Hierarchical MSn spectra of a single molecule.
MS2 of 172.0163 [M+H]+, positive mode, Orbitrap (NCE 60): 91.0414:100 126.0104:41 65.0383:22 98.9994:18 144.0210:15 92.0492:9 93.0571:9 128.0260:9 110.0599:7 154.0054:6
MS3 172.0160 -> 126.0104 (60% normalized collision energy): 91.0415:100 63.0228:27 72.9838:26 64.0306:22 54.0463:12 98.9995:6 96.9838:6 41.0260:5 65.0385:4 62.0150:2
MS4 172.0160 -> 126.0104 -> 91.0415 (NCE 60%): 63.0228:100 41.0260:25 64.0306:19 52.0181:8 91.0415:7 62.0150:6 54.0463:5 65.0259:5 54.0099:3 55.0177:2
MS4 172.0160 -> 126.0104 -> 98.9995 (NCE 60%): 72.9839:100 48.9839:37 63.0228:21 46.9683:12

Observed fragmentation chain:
C7H7ClNO2+ -(CH2O2)-> C6H5ClN+ -(Cl)-> C6H5N+
C7H7ClNO2+ -(CH2O2)-> C6H5ClN+ -(CHN)-> C5H4Cl+
1. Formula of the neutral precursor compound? C7H6ClNO2
2. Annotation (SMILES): Cc1c(Cl)cncc1C(=O)O
3. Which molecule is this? 5-Chloro-4-methylnicotinic acid
